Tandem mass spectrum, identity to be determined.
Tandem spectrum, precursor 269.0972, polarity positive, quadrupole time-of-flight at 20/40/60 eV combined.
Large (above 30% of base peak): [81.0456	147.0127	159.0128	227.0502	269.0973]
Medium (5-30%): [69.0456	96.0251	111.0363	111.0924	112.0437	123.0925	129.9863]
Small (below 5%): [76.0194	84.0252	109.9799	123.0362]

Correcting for [M+H]+, the parent compound comes out at 269.0972 - 1.0073 = 268.0899 Da.
Q: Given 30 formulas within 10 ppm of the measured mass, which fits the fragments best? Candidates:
C10H21O4PS +0.4 ppm, 78%
C9H17FN2O4S +2.3 ppm, 87%
C12H14ClFN4 +3.1 ppm, 99%
C10H10F2N6O +5.6 ppm, 92%
C12H16N2O3S +6.6 ppm, 89%
Peak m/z 129.9863 is consistent with C5H2ClFN+, a subformula of C12H14ClFN4 but not of C10H10F2N6O.
Formula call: C12H14ClFN4 | +3.1 ppm | RDBE 7
My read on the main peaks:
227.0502 C9H9ClFN4+, loss of propene (C3H6)
159.0128 C6H5ClFN2+, loss of C6H10N2
147.0127 C5H5ClFN2+, loss of C7H10N2
129.9863 C5H2ClFN+, loss of C7H13N3
81.0456 C4H5N2+, loss of C8H10ClFN2
Give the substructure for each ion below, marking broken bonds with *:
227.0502 *n1cc(CNc2ncc(F)cc2Cl)cn1
159.0128 *CNc1ncc(F)cc1Cl
147.0127 *Nc1ncc(F)cc1Cl
129.9863 *c1ncc(F)cc1Cl
Answer: 3-chloro-5-fluoro-N-{[1-(propan-2-yl)-1H-pyrazol-4-yl]methyl}pyridin-2-amine; C12H14ClFN4; CC(C)n1cc(CNc2ncc(F)cc2Cl)cn1
